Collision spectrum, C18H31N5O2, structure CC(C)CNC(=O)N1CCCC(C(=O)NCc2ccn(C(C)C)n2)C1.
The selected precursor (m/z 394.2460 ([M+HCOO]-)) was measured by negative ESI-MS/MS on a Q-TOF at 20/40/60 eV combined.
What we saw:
[348.2368:19]
[348.2307:5]
[249.1823:14]
[249.1728:100] (C13H21N4O-)
[207.1242:21] (C10H15N4O-)
